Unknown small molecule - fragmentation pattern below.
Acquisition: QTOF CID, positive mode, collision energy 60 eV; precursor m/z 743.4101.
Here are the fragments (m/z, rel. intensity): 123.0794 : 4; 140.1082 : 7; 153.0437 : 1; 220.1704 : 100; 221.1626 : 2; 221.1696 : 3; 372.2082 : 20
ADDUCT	[2M+H]+
FORMULA	C21H26FN3O2
SMILES	O=C(NC1CCC(Nc2nc3cc(F)ccc3o2)CC1)C12CCC(CC1)C2
